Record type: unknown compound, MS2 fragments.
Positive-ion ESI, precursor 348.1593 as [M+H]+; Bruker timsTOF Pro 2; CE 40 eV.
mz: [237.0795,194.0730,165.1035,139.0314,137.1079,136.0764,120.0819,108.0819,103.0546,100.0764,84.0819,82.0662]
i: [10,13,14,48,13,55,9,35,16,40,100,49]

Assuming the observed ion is [M+H]+, M is 348.1593 - 1.0073 = 347.1520 Da.
Elemental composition C17H22ClN5O (+2.1 ppm, RDBE 9), picked from 59 formulas within 10 ppm.
Proposed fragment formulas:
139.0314 C8H8Cl+, loss of C9H15N5O
120.0819 C8H10N+, loss of C9H13ClN4O
103.0546 C8H7+, loss of C9H16ClN5O
84.0819 C5H10N+, loss of C12H13ClN4O; tetrahydropyridinium (piperidine type)
82.0662 C5H8N+, loss of C12H15ClN4O
So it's Cc1c(C(=O)NCCc2cccc(Cl)c2)nnn1C1CCNCC1, which fits C17H22ClN5O.
